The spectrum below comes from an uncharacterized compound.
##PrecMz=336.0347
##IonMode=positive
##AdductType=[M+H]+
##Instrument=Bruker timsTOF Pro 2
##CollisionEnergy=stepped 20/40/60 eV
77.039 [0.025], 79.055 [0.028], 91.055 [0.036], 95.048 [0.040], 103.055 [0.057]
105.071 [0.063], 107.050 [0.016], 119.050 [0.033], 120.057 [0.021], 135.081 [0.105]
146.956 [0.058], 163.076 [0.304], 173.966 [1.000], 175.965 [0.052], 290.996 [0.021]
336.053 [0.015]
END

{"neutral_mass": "335.0269", "precursor_ion": "C14H15BrN3O2+", "formula": "C14H14BrN3O2", "groups": "methoxy; benzene ring; pyrimidine; aryl bromide", "smiles": "C1CC(Nc2ncncc2Br)c2ccc(OC)cc2O1"}
